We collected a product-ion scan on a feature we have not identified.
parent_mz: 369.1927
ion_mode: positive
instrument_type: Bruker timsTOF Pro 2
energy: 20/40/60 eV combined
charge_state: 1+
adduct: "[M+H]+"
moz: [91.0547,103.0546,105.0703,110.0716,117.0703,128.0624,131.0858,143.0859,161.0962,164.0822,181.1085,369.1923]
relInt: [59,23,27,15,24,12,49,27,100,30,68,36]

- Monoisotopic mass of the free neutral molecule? 368.1848
- Proposed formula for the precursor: C20H25N4O3+
- Key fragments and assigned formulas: 181.1085 C8H13N4O+, 161.0962 C11H13O+, 91.0547 C7H7+
- Can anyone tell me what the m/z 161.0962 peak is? C11H13O+
- Anyone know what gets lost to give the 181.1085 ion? C12H12O2
- Which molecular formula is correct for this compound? C20H24N4O3
- double_bond_equivalents: 11
- Substructure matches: amide; lactam; benzene ring; pyrazole
- Candidate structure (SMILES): Cn1cc(N2CCC(NC(=O)C3(c4ccccc4)CCOCC3)C2=O)cn1
